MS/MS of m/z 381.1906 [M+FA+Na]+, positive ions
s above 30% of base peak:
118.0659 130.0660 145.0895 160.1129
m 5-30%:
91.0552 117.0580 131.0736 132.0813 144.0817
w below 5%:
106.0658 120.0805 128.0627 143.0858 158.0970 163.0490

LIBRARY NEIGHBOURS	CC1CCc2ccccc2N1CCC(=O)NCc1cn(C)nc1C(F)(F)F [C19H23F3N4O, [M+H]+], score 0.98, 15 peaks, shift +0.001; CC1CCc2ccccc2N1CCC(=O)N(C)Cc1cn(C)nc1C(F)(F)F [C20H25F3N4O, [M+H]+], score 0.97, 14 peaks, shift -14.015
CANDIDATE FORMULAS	C18H24N4O (+2.8 ppm), C12H26F2N4O3 (-4.5 ppm), C13H30FN2O3P (-6.1 ppm); 19 CHNOPSFCl formulas within 10 ppm
FORMULA	C18H24N4O
FRAGMENTS	160.1129 C11H14N+; 130.0660 C9H8N+; 118.0659 C8H8N+
GROUPS	amide; secondary amine; benzene ring; pyrazole
SMILES	CC(=O)Nc1ccc(CCNC2CCCc3c2cnn3C)cc1
INSTRUMENT	Bruker timsTOF Pro 2
COLLISION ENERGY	60 eV
CCS	186.2
